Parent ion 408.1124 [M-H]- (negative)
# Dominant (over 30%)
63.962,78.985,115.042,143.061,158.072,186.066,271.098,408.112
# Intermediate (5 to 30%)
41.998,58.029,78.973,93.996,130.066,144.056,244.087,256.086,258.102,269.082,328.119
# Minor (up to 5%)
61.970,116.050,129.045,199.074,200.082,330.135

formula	C20H19N5O3S
precursor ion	C20H18N5O3S-
fragments	328.119 C19H14N5O-, 271.098 C17H11N4-, 115.042 C8H5N-, 93.996 CH4NO2S-, 78.985 CH3O2S-, 78.973 HNO2S-, 63.962 O2S-, 58.029 C2H4NO-
rdbe	14
smiles	CC(=O)N1N=C(c2ccccc2NS(C)(=O)=O)CC1c1cccc2nccnc12
instrument	Orbitrap ID-X, MSn scans merged into one pseudo-MS2
collision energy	merged NCE 20/40/45/60
